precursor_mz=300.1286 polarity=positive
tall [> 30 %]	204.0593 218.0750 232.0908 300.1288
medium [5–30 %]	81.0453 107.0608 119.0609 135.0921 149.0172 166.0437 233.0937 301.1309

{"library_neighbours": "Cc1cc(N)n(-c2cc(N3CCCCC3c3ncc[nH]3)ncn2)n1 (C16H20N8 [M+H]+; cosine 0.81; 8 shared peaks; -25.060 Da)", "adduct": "[M+H]+", "formula": "C15H17N5S", "fragments": "232.0908 C12H14N3S+; 218.0750 C11H12N3S+; 204.0593 C10H10N3S+; 166.0437 C7H8N3S+; 149.0172 C7H5N2S+; 135.0921 C8H11N2+; 119.0609 C7H7N2+; 81.0453 C4H5N2+", "rdbe": "10", "smiles": "Cc1csc2ncnc(N3CCCCC3c3ncc[nH]3)c12", "name": "2-(1H-imidazol-2-yl)-1-{5-methylthieno[2,3-d]pyrimidin-4-yl}piperidine", "instrument": "Bruker timsTOF Pro 2", "collision_energy": "stepped 20/40/60 eV"}
